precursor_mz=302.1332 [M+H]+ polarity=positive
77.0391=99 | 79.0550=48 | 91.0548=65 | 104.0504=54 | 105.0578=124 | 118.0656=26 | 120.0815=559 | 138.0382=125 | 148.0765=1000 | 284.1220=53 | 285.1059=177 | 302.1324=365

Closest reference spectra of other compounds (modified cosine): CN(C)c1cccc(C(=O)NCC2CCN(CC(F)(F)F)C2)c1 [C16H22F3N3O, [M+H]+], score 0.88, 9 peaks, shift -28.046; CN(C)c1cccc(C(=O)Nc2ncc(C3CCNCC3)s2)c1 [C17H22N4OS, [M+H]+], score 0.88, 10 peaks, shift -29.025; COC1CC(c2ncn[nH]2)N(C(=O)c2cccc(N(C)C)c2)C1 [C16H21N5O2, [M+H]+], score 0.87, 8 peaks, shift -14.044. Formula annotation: C16H19N3OS. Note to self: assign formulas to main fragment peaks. 285.1059 C16H17N2OS+; 148.0765 C9H10NO+; 138.0382 C7H8NS+; 120.0815 C8H10N+; 105.0578 C7H7N+; 104.0504 C7H6N+; 91.0548 C7H7+; 77.0391 C6H5+. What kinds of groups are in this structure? amide, aniline nitrogen, benzene ring, thiazole. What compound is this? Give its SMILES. CN(C)c1cccc(C(=O)NCc2csc(C3CC3)n2)c1. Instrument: Bruker timsTOF Pro 2. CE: stepped 20/40/60 eV. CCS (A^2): 174.8.
